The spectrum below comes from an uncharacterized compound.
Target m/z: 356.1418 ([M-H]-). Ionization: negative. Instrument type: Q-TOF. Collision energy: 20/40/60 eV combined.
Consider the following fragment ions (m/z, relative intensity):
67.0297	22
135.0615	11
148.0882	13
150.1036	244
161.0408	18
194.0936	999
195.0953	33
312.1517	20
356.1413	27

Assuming [M-H]-, what neutral mass results? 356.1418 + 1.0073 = 357.1491 Da.
Elemental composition C19H20FN3O3 (+0.6 ppm, RDBE 11), picked from 66 formulas within 10 ppm.
Fragment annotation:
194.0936 C9H12N3O2-, loss of C10H7FO
150.1036 C8H12N3-, loss of C11H7FO3
Hit: 5-{1-[4-(3-fluorophenyl)but-3-enoyl]piperidin-2-yl}-1H-pyrazole-4-carboxylic acid, C19H20FN3O3, O=C(O)c1cn[nH]c1C1CCCCN1C(=O)CC=Cc1cccc(F)c1
